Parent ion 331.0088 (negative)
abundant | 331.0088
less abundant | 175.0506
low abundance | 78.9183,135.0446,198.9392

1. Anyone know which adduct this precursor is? [M-H]-
2. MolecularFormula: C15H13BrN2O2
3. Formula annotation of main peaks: 175.0506 C9H7N2O2-
4. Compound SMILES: Cc1cccc(C(=O)NNC(=O)c2cccc(Br)c2)c1
5. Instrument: Orbitrap ID-X
6. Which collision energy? 20% (normalized)
